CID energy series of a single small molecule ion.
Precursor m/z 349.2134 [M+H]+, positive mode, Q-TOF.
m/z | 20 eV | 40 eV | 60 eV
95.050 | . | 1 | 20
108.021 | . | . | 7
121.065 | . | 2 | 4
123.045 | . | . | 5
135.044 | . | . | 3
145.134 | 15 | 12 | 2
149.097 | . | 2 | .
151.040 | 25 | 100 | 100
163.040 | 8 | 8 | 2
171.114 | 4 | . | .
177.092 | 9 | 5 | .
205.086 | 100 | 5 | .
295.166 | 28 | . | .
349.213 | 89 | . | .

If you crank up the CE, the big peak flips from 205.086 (C12H13O3+) to 151.040 (C8H7O3+).
- MS2 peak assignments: 295.166 C15H23N2O4+, 205.086 C12H13O3+, 151.040 C8H7O3+, 145.134 C7H17N2O+, 95.050 C6H7O+
- Neutral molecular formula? C19H28N2O4
- Annotation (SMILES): COc1ccc(C(=O)N2CCOC(CN(C)C)C2)c(OCC2CC2)c1
